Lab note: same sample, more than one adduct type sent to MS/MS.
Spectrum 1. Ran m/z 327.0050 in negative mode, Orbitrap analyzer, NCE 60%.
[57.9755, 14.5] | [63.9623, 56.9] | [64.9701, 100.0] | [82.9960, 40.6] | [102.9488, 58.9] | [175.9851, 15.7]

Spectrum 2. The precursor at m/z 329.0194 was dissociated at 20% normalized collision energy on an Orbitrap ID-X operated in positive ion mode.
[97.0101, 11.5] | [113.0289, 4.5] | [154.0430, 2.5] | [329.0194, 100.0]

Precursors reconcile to 328.0123 from 327.0050 as [M-H]-; 328.0121 from 329.0194 as [M+H]+.
1. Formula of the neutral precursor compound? C11H12N4O2S3
2. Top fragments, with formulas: from the [M-H]- precursor, 175.9851 C5H6NO2S2-, 82.9960 C4H3S-, 64.9701 HO2S-, 63.9623 O2S-
3. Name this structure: 2,6-DIMETHYL-N-[(THIOPHEN-2-YL)METHYL]IMIDAZO[2,1-B][1,3,4]THIADIAZOLE-5-SULFONAMIDE
4. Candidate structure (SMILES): c1(CNS(=O)(=O)c2c(C)nc3sc(C)nn23)cccs1
